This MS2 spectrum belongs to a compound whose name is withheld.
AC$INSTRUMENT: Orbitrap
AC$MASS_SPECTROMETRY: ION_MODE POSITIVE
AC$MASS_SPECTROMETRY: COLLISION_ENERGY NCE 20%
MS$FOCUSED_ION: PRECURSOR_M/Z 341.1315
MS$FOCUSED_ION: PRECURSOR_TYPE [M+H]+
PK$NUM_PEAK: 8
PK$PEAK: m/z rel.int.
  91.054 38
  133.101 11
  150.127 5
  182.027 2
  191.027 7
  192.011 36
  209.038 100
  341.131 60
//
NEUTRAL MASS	340.1245
PRECURSOR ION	C19H21N2O2S+
FRAGMENTS	209.038 C9H9N2O2S+; 192.011 C9H6NO2S+; 91.054 C7H7+
DIAGNOSTIC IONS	91.054 = benzyl/tropylium
FORMULA	C19H20N2O2S
RDBE	11
GROUPS	amide; benzene ring; thiophene
SMILES	c1(-c2cc(CC(=O)NC(C)CCc3ccccc3)no2)cccs1
